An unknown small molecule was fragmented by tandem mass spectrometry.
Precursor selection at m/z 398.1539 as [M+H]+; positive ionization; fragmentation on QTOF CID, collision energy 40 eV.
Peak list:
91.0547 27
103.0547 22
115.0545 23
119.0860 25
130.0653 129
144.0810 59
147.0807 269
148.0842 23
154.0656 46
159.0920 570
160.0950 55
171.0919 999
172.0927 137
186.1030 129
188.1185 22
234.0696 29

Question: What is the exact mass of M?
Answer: 397.1460
Question: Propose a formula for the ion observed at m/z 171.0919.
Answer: C11H11N2+
Question: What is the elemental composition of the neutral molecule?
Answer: C21H23N3O3S
Question: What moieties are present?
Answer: sulfonamide, benzene ring, pyrazole
Question: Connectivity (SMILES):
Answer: S(=O)(=O)(CCc1ccc2c(c1)CCO2)NCc1cn(C)nc1-c1ccccc1
